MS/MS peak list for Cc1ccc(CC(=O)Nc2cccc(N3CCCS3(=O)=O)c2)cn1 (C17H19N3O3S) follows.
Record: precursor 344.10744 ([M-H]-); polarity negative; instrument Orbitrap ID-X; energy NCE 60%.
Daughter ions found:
m/z 63.96231 intensiteit 24 O2S-,
m/z 90.98596 intensiteit 8 C2H3O2S-,
m/z 106.06641 intensiteit 100 C7H8N-,
m/z 132.04584 intensiteit 8 C8H6NO-
